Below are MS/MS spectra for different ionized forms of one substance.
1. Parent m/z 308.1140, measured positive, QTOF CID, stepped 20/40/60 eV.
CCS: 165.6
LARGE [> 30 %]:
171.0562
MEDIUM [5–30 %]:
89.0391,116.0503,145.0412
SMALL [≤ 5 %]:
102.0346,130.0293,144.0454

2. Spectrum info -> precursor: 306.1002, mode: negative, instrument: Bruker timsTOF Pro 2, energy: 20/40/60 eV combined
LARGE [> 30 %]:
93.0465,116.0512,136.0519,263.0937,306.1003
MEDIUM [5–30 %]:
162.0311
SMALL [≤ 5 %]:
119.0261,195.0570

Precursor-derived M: 307.1067 from 308.1140 as [M+H]+; 307.1075 from 306.1002 as [M-H]-.
Q: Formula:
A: C16H13N5O2
Q: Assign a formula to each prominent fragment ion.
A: from the [M+H]+ precursor, 171.0562 C10H7N2O+; 89.0391 C7H5+
Q: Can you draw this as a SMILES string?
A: NC(=O)c1cccc(NC(=O)c2ccccc2-n2cccn2)n1
